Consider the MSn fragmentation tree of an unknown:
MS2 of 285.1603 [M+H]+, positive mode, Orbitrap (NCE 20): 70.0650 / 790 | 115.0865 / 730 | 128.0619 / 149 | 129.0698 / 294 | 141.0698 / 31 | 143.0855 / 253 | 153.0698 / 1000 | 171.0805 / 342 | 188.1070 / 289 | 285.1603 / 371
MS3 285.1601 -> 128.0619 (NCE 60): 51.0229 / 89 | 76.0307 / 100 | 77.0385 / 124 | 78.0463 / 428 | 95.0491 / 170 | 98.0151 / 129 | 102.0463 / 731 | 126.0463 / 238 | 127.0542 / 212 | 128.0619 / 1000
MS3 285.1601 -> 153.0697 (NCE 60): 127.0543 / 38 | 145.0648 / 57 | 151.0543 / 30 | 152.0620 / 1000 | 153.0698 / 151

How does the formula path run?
C17H21N2O2+ -(C7H13N2O2)-> C10H8+
C17H21N2O2+ -(C5H12N2O2)-> C12H9+
So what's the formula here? C17H20N2O2
Predicted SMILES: C1CCC(C(=O)NC2c3ccccc3CC2OCC#C)N1
